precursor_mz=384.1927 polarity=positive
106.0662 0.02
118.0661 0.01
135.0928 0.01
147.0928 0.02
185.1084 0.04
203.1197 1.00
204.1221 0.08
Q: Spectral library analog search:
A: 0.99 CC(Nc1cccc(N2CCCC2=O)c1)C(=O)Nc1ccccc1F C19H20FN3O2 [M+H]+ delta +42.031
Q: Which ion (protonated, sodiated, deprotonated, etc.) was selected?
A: [M+H]+
Q: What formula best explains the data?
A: C21H25N3O4
Q: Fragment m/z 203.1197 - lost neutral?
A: C9H11NO3
Q: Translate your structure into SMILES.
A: COc1ccc(OC)c(NC(=O)C(C)Nc2cccc(N3CCCC3=O)c2)c1
Q: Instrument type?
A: Bruker timsTOF Pro 2
Q: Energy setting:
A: 20/40/60 eV combined
Q: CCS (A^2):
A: 194.0
